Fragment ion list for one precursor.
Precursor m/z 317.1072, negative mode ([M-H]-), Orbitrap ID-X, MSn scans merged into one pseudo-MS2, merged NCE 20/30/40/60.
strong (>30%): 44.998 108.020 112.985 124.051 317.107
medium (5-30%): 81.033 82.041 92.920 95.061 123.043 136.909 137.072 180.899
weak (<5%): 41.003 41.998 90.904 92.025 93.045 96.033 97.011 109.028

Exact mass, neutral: 318.1150. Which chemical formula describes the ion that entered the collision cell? C15H17N4O2S-. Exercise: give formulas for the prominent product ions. 124.051 C5H6N3O-; 123.043 C5H5N3O-; 108.020 C4H2N3O-; 95.061 C5H7N2-; 82.041 C3H4N3-. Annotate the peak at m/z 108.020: C4H2N3O-. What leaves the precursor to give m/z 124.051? C10H11NOS. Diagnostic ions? 41.998 = cyanate. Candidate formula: C15H18N4O2S. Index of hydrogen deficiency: 9. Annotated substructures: amide; pyrrolidine; thiophene; pyrazole. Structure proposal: c1(C)csc(C(=O)N2CCC(n3cc(NC(C)=O)cn3)C2)c1.
